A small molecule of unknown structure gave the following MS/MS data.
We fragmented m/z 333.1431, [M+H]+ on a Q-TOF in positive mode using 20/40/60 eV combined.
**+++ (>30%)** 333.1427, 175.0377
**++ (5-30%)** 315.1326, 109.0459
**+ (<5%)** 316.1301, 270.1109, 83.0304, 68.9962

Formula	C15H19F3N2O3
Name	2-(3-hydroxy-1-{[4-(trifluoromethoxy)phenyl]methyl}piperidin-3-yl)acetamide
Smiles	O(c1ccc(CN2CCCC(O)(CC(N)=O)C2)cc1)C(F)(F)F
